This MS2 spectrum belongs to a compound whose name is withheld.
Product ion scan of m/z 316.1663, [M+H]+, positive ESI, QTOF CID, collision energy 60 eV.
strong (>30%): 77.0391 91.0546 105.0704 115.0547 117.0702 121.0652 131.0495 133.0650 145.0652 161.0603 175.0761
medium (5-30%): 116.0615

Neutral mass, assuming [M+H]+: 316.1663 - 1.0073 = 315.1590 Da.
The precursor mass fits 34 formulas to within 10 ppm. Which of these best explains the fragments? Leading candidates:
C10H21N9OS +0.1 ppm, 100%
C17H21N3O3 +2.3 ppm, 100%
C11H22N7O2P +5.6 ppm, 100%
Rather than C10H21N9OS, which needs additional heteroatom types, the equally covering C17H21N3O3 is selected (+2.3 ppm, RDBE 9).
Assign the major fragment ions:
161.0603 C10H9O2+, loss of C7H13N3O
145.0652 C10H9O+, loss of C7H13N3O2
121.0652 C8H9O+, loss of C9H13N3O2
115.0547 C9H7+, loss of C8H15N3O3
91.0546 C7H7+, loss of C10H15N3O3; benzyl/tropylium
Matched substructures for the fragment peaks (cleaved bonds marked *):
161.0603 *CC(*)c1ccc(OC)cc1OC
It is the C17H21N3O3 compound drawn as COc1ccc(C2CCCN2c2nc(C3CC3)no2)c(OC)c1.
